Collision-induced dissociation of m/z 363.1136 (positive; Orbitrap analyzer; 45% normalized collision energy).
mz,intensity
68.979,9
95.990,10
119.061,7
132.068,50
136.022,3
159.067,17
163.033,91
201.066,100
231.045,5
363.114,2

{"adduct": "[M+H]+", "formula": "C17H14N8S"}
